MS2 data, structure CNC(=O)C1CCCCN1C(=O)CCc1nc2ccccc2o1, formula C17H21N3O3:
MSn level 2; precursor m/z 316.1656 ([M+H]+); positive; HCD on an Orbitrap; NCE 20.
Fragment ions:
Big peaks: m/z 174.0551 183.0766 285.1237
Mid-size peaks: m/z 84.0806 139.0867 177.0913
Small peaks: m/z 134.0965 155.0817 316.1646
